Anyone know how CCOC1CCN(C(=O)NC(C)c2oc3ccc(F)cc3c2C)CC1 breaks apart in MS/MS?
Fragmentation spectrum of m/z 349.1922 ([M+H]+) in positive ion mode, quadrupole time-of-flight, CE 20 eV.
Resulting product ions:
strong (>30%): 156.102 [C8H14NO2+] 177.071 [C11H10FO+] 199.145 [C10H19N2O2+]
medium (5-30%): 128.071 [C6H10NO2+]
weak (<5%): 84.081 [C5H10N+] 112.113 [C7H14N+] 173.129 [C8H17N2O2+]
